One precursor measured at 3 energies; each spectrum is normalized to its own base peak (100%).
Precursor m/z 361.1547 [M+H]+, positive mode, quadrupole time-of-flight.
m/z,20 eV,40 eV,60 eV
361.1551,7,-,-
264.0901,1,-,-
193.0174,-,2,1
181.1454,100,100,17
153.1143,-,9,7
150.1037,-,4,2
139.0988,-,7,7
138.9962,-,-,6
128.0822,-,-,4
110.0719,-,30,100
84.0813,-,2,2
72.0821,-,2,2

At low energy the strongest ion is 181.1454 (C9H17N4+), but at high energy 110.0719 (C5H8N3+) outgrows it.
1. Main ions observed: 181.1454 C9H17N4+, 110.0719 C5H8N3+
2. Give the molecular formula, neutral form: C17H21ClN6O
3. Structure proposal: CCCN(Cc1n[nH]c(CC)n1)Cc1nnc(-c2ccccc2Cl)o1
4. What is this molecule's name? {[5-(2-chlorophenyl)-1,3,4-oxadiazol-2-yl]methyl}[(5-ethyl-1H-1,2,4-triazol-3-yl)methyl]propylamine
